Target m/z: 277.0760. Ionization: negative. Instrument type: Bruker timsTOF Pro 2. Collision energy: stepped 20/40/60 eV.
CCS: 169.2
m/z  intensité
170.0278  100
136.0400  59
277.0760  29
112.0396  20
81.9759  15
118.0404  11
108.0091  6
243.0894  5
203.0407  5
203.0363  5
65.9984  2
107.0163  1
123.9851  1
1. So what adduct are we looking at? [M-H]-
2. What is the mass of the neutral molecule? 278.0837
3. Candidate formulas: C11H16ClFN2O3 (-0.3 ppm), C12H14N4O2S (-1.7 ppm), C12H20ClO3P (-2.1 ppm), C9H15FN4O3S (-5.8 ppm); 38 CHNOPSFCl formulas within 10 ppm
4. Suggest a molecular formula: C12H14N4O2S
5. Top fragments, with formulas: 203.0407 C9H7N4S-; 170.0278 C7H8NO2S-
6. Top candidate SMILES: CCOC(=O)c1nc(CNc2cnccn2)sc1C
